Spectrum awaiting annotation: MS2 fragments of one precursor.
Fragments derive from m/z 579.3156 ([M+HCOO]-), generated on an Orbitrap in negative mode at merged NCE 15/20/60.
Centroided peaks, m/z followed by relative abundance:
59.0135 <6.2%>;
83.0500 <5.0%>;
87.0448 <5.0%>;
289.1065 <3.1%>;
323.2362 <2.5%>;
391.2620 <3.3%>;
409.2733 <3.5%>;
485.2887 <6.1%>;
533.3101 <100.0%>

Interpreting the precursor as [M+HCOO]- gives M = 579.3156 - 44.9982, i.e. 534.3174 Da.
90 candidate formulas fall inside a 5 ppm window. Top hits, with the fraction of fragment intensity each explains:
C27H46N6OS2 -0.1 ppm, 100%
C27H38N10O2 -1.0 ppm, 100%
C30H46O8 -3.5 ppm, 98%
Candidate C30H46O8 preferred (-3.5 ppm, RDBE 8); candidates such as C27H38N10O2 achieve the same coverage only with more heteroatom kinds.
The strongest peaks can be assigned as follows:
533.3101 C30H45O8-, loss of formic acid from the adduct (CH2O2)
485.2887 C29H41O6-, loss of C2H6O4
87.0448 C4H7O2-, loss of C27H40O8
83.0500 C5H7O-, loss of C26H40O9
59.0135 C2H3O2-, loss of C29H44O8; acetate or sugar cross-ring ion
Proposed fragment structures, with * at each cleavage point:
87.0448 *C(O)C(*)(C)CO
83.0500 *CC(C)(C*)CO
Class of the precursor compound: Sesterterpenoids
Assigned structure CC1(CO)CC(O)C2(C(=O)O)CCC34CC3(C=CC3C5(C)C(O)C(O)C(O)C(C)(CO)C5CCC34C)C2C1; molecular formula C30H46O8.
Stereochemistry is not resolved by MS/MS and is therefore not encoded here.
